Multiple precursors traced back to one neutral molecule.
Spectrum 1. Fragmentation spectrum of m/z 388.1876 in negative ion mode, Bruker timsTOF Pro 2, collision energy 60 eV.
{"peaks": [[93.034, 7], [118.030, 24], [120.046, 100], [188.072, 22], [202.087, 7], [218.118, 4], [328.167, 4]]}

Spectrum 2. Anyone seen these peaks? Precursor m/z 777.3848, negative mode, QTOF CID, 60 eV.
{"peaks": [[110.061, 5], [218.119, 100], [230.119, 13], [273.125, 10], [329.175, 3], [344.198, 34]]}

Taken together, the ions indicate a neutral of 389.1949 from 388.1876 as [M-H]-; 389.1960 from 777.3848 as [2M-H]-.
{"formula": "C20H27N3O5", "fragments": "from the [2M-H]- precursor, 344.198 C19H26N3O3-, 273.125 C15H17N2O3-, 230.119 C14H16NO2-, 218.119 C13H16NO2-, 110.061 C6H8NO-", "smiles": "COc1ccc(C(NC(=O)C2CCCN(C(=O)N3CCCC3)C2)C(=O)O)cc1"}
